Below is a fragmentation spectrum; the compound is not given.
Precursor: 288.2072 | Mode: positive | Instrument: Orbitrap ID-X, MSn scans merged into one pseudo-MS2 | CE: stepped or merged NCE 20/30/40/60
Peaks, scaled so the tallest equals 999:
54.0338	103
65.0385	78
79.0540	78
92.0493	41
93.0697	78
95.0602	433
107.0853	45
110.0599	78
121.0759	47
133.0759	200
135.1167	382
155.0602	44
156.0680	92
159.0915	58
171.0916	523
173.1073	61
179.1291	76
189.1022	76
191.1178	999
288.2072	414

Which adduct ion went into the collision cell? [M+H]+. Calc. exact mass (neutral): 287.1998. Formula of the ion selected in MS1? C17H26N3O+. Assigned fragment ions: 191.1178 C11H15N2O+, 171.0916 C11H11N2+, 135.1167 C10H15+, 133.0759 C8H9N2+, 95.0602 C5H7N2+. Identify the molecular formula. C17H25N3O. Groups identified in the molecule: alcohol; tertiary amine; pyridine; pyrrolidine. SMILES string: C1(O)CC2CN(CC3CCCC3)Cc3cccnc3N2C1.
